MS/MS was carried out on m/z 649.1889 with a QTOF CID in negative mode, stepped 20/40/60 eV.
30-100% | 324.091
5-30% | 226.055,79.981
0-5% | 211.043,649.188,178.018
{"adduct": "[2M-H]-", "formula": "C15H19NO5S", "fragments": "324.091 C15H18NO5S-; 226.055 C10H12NO3S-; 211.043 C10H11O3S-; 79.981 H2NO2S-", "rdbe": "7", "smiles": "O=C(O)C1CC(NS(=O)(=O)CCc2ccc3c(c2)CCO3)C1"}
